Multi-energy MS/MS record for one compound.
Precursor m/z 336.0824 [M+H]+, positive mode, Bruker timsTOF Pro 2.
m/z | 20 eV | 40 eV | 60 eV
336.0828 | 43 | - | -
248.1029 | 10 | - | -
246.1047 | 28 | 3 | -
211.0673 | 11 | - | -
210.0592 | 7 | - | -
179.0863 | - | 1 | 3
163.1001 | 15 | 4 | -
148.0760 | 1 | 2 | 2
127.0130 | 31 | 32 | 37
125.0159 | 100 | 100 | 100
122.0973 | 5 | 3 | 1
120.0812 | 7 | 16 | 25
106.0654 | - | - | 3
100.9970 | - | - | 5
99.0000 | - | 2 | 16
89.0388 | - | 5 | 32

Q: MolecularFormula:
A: C17H18ClNO2S
Q: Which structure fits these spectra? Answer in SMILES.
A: C(=O)(CS(=O)Cc1cccc(Cl)c1)Nc1c(C)cccc1C
